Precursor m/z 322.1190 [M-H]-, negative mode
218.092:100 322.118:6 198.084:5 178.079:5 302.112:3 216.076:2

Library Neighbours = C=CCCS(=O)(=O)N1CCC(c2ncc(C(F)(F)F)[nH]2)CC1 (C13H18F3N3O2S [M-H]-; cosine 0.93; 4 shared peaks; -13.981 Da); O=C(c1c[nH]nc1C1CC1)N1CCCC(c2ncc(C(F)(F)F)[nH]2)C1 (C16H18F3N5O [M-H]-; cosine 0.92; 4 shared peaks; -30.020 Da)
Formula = C13H17F4N3O2
Fragments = 302.112 C13H15F3N3O2-; 198.084 C9H10F2N3-; 178.079 C9H9FN3-
Smiles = O=C(OCCCF)N1CCC(c2ncc(C(F)(F)F)[nH]2)CC1
Name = 3-fluoropropyl 4-[5-(trifluoromethyl)-1H-imidazol-2-yl]piperidine-1-carboxylate
Instrument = Bruker timsTOF Pro 2
Collision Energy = 40 eV
Ccs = 174.3
